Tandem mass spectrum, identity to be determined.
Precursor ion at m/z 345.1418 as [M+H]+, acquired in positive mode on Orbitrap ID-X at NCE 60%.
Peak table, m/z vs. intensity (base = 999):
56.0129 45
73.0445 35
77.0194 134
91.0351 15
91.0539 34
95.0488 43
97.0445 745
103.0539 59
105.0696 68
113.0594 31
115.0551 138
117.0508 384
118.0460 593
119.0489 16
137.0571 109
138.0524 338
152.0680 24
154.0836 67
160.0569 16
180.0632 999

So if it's [M+H]+, the molecule itself is 345.1418 - 1.0073 = 344.1345 Da.
5 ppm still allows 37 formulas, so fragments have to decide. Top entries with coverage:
C16H19F3N2O3 -0.7 ppm, 100%
C10H20F3N6O2P +2.3 ppm, 98%
C9H19F3N8OS -2.7 ppm, 97%
C9H16F4N8O2 +3.7 ppm, 98%
Fragments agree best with C16H19F3N2O3, which has 7 rings plus double bonds and a -0.7 ppm error.
Fragments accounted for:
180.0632 C7H9F3NO+, loss of C9H11NO2
138.0524 C5H7F3N+, loss of C11H13NO3
118.0460 C5H6F2N+, loss of C11H14FNO3
117.0508 C6H7F2+, loss of C10H13FN2O3
97.0445 C6H6F+, loss of C10H14F2N2O3
Putative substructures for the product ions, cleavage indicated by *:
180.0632 *C(=O)N1CCC(C(F)(F)F)CC1
The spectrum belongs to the C16H19F3N2O3 compound O=C(O)C(CNC(=O)N1CCC(C(F)(F)F)CC1)c1ccccc1.
